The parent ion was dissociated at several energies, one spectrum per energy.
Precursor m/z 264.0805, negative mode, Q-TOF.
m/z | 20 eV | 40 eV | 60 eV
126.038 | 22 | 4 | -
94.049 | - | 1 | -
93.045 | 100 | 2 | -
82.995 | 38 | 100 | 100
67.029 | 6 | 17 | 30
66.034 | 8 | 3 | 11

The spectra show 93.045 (C5H5N2-) as the strongest signal at low energy, with 82.995 (C4H3S-) taking its place at high energy.
{"adduct": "[M-H]-", "formula": "C12H15N3O2S", "name": "3-({methyl[2-(1H-pyrazol-1-yl)ethyl]amino}methyl)thiophene-2-carboxylic acid", "smiles": "CN(CCn1cccn1)Cc1ccsc1C(=O)O"}
